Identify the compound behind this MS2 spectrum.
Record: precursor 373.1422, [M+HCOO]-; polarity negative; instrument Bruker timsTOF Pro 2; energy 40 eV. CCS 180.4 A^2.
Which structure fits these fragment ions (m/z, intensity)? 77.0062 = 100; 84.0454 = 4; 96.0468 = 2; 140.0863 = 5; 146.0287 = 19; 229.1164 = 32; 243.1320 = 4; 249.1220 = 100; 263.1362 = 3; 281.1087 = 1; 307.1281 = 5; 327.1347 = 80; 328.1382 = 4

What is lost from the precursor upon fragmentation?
CH2O2 (formic acid from the adduct) to 327.1347
Elemental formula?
C13H23F3N2O2S
What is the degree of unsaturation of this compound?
2
Notes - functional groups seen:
urea; piperidine; trifluoromethyl
Canonical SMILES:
CC(CS(C)=O)NC(=O)N1CCC(C(F)(F)F)C(C)(C)C1
